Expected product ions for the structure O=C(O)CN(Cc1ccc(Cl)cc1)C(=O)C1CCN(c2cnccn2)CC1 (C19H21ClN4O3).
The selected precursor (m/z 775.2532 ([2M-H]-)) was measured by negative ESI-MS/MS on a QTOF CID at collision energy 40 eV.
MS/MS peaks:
peaks = [
    (180.023,3,"C9H7ClNO-"),
    (198.033,4,"C9H9ClNO2-"),
    (204.115,8,"C11H14N3O-"),
    (286.112,3),
    (343.133,25,"C18H20ClN4O-"),
    (387.123,100,"C19H20ClN4O3-")
]
Collision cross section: 281.1
